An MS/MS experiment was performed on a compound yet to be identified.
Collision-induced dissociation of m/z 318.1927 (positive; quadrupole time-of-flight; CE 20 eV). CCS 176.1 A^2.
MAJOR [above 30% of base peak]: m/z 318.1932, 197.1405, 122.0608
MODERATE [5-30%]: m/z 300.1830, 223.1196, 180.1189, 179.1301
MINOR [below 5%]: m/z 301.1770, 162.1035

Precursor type [M+H]+; M(neutral) = 318.1927 - 1.0073 = 317.1854 Da.
Exam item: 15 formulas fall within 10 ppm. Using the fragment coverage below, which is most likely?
C16H23N5O2 +0.8 ppm, 96%
C13H24FN5O3 -2.8 ppm, 99%
C14H28N3O3P -4.4 ppm, 96%
C10H25F2N5O4 -6.4 ppm, 94%
C13H27N5O2S -9.8 ppm, 94%
Tied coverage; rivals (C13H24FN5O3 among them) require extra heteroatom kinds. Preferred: C16H23N5O2, +0.8 ppm, RDBE 8.
Working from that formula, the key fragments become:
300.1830 C16H22N5O+, loss of water (H2O)
223.1196 C10H15N4O2+, loss of C6H9N
197.1405 C9H17N4O+, loss of C7H7NO
179.1301 C9H15N4+, loss of C7H9NO2
162.1035 C9H12N3+, loss of C7H12N2O2
122.0608 C7H8NO+, loss of C9H16N4O
Which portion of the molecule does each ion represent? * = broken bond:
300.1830 *C1CC(c2nncn2C)CC1CNC(=O)c1cc[nH]c1CC
223.1196 *C(=O)NCC1CC(c2nncn2C)CC1O
197.1405 *NCC1CC(c2nncn2C)CC1O
179.1301 *NCC1CC(c2nncn2C)CC1*
Structure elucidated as CCc1[nH]ccc1C(=O)NCC1CC(c2nncn2C)CC1O; its formula is C16H23N5O2.
This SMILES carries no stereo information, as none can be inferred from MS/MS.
